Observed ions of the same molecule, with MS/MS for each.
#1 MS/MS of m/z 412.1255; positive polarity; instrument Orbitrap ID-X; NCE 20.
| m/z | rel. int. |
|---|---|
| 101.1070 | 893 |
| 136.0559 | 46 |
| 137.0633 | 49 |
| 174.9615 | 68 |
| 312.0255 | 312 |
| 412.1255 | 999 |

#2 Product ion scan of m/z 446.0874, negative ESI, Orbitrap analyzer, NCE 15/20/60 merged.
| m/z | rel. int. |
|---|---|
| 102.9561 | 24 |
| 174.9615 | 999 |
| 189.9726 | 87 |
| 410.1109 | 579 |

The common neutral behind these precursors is 411.1182 from 412.1255 as [M+H]+; 411.1180 from 446.0874 as [M+Cl]-.
formula: C19H23ClFN3O2S
fragments: from the [M+H]+ precursor, 312.0255 C14H12ClFNO2S+, 174.9615 C6H4ClO2S+, 136.0559 C8H7FN+, 101.1070 C5H13N2+
smiles: Fc1ccc(C(CNS(=O)(=O)c2ccc(Cl)cc2)N2CCN(C)CC2)cc1
